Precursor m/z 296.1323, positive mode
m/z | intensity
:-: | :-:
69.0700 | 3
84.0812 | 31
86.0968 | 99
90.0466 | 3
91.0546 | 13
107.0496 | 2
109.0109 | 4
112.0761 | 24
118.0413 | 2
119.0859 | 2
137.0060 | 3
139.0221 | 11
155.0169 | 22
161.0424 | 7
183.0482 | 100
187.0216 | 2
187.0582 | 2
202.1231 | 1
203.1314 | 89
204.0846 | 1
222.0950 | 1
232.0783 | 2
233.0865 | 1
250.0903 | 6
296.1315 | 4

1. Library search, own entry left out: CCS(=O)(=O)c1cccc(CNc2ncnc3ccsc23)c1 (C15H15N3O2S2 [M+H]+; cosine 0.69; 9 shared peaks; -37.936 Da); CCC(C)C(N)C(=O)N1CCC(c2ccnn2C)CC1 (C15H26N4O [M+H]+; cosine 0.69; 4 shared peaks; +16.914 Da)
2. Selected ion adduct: [M+H]+
3. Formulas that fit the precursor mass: C10H16F3N5O2 (-2.0 ppm), C15H21NO3S (+2.7 ppm), C12H20ClF2N3O (-4.3 ppm), C12H19F2NO5 (+6.4 ppm); 20 CHNOPSFCl formulas within 10 ppm
4. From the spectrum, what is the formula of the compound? C15H21NO3S
5. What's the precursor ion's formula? C15H22NO3S+
6. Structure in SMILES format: c1c(CC(=O)N2CCCCC2)cccc1S(=O)(=O)CC
7. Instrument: Bruker timsTOF Pro 2
8. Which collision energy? 40 eV
9. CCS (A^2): 173.6
